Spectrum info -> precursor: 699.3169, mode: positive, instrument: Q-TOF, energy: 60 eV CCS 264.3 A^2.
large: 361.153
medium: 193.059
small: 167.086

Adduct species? [2M+Na]+. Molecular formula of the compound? C20H22N2O3. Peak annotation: 361.153 C20H22N2NaO3+; 193.059 C7H10N2NaO3+. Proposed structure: NC(=O)C1CCN(C(=O)COC(c2ccccc2)c2ccccc2)C1.
